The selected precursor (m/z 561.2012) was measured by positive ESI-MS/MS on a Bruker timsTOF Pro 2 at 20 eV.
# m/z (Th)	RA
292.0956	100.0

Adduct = [2M+Na]+
Formula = C13H16FNO4
